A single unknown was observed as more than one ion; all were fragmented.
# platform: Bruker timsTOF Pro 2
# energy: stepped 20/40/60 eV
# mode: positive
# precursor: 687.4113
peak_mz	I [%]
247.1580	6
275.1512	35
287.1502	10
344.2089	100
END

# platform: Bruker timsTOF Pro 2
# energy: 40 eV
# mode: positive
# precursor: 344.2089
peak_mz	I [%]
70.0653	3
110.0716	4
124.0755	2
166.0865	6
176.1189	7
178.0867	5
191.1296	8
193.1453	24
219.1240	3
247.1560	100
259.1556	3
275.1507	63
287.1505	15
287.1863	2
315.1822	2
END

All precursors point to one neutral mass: 343.2020 from 687.4113 as [2M+H]+; 343.2016 from 344.2089 as [M+H]+.
Q: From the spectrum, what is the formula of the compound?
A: C18H25N5O2
Q: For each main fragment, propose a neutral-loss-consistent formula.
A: from the [M+H]+ precursor, 287.1505 C15H19N4O2+, 275.1507 C14H19N4O2+, 247.1560 C13H19N4O+, 193.1453 C10H17N4+, 191.1296 C10H15N4+
Q: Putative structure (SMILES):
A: O=C(C1CC(=O)N(C2CC2)C1)N1CCC(c2nnc3n2CCC3)CC1
